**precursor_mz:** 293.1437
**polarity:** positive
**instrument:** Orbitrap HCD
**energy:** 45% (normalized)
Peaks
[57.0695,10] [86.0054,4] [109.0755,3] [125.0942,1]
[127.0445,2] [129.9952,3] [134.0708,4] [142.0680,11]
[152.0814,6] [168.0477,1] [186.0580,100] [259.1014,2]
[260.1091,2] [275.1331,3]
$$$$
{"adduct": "[M+H]+", "formula": "C14H20N4OS", "smiles": "CCc1nn(C)cc1NC(=O)c1csc(C(C)(C)C)n1"}
